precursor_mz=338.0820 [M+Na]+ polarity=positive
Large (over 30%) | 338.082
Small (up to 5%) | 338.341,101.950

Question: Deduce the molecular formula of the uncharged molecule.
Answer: C17H17NO3S
Question: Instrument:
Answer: Orbitrap ID-X
Question: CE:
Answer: stepped or merged NCE 20/45/60
